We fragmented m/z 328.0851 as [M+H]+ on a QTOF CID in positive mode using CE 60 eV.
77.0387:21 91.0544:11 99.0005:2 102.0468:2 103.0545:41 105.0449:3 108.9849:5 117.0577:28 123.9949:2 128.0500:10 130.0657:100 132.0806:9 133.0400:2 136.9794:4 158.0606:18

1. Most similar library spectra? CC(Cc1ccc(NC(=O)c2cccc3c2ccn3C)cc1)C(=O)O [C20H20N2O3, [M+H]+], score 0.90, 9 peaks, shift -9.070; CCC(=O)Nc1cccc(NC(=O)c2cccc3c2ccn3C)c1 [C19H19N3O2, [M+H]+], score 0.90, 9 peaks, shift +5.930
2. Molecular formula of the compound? C17H14ClN3O2
3. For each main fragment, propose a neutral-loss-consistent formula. 158.0606 C10H8NO+, 136.9794 C7H2ClO+, 132.0806 C9H10N+, 130.0657 C9H8N+, 128.0500 C9H6N+, 117.0577 C8H7N+, 108.9849 C6H2Cl+, 77.0387 C6H5+
4. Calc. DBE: 12
5. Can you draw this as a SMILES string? Cn1ccc2c(C(=O)Nc3ccc(Cl)c(C(N)=O)c3)cccc21
